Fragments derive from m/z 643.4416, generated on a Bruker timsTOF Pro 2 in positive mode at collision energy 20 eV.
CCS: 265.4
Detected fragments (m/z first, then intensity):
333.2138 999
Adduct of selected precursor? [2M+Na]+. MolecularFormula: C17H30N2O3.
